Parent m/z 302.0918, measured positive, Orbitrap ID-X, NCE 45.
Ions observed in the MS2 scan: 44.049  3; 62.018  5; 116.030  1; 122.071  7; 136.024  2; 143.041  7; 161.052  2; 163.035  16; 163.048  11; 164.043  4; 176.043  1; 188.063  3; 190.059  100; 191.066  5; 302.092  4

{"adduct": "[M+H]+", "neutral_mass": "301.0838", "precursor_ion": "C13H12F4N3O+", "fragments": "190.059 C7H7F3N3+, 164.043 C5H5F3N3+, 143.041 C6H5F2N2+, 122.071 C6H8N3+, 44.049 C2H6N+", "formula": "C13H11F4N3O", "rdbe": "8", "groups": "aniline nitrogen, benzene ring, pyrimidine, trifluoromethyl, aryl fluoride", "smiles": "Fc1ccc(OCCNc2cc(C(F)(F)F)ncn2)cc1"}
